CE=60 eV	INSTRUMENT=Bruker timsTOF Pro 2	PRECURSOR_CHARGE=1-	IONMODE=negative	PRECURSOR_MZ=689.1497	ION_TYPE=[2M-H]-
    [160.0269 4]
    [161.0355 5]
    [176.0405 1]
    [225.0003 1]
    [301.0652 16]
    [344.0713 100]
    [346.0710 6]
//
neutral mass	345.0783
formula	C16H15N3O4S
precursor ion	C32H29N6O8S2-
smiles	Cc1cccc(CNS(=O)(=O)c2ccc3[nH]c(=O)[nH]c(=O)c3c2)c1
